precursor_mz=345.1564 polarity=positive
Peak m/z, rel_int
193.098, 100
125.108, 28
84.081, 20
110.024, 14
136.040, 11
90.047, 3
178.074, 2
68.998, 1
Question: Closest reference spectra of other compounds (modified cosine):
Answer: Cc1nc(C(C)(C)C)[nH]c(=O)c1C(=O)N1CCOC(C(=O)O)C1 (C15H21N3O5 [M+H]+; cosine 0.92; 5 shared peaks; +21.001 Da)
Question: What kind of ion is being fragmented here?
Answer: [M+H]+
Question: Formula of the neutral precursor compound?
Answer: C17H20N4O4
Question: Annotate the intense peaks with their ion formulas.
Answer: 193.098 C10H13N2O2+; 136.040 C7H6NO2+; 125.108 C7H13N2+; 90.047 C7H6+
Question: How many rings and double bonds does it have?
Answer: 10
Question: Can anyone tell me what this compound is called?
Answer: 2-tert-butyl-4-methyl-N-[(3-nitrophenyl)methyl]-6-oxo-1,6-dihydropyrimidine-5-carboxamide
Question: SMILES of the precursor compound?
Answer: Cc1nc(C(C)(C)C)[nH]c(=O)c1C(=O)NCc1cccc([N+](=O)[O-])c1
Question: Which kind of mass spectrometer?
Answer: Bruker timsTOF Pro 2
Question: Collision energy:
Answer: 40 eV
Question: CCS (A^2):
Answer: 190.0
